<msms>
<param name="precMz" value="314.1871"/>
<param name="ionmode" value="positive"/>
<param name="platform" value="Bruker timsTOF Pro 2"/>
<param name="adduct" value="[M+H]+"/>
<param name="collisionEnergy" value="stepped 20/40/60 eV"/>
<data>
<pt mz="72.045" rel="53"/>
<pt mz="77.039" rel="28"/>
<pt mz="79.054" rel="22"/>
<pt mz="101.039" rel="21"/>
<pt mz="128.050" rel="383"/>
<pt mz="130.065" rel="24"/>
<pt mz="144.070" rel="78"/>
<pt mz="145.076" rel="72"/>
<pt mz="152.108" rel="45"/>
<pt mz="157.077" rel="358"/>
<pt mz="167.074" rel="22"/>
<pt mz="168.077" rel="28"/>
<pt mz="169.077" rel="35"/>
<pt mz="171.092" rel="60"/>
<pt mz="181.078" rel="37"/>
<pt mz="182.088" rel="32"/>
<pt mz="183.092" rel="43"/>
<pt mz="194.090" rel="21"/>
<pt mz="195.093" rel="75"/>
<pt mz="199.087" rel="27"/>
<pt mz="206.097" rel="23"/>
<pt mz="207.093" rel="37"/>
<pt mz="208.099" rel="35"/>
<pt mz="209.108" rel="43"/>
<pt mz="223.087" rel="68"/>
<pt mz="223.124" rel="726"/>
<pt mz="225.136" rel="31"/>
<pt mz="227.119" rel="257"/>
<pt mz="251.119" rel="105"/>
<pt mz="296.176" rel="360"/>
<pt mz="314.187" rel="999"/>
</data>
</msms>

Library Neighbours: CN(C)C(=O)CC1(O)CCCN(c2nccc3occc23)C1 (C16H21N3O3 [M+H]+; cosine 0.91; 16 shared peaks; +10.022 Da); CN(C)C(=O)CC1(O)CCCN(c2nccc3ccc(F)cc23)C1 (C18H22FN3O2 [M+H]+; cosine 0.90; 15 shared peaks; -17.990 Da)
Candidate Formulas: C13H26F3N3S (-0.4 ppm), C18H23N3O2 (+2.5 ppm), C12H25F2N3O4 (-4.8 ppm), C10H28ClN7S (-5.5 ppm); 25 CHNOPSFCl formulas within 10 ppm
Formula: C18H23N3O2
Smiles: CN(C)C(=O)CC1(O)CCCN(c2ccc3ccccc3n2)C1
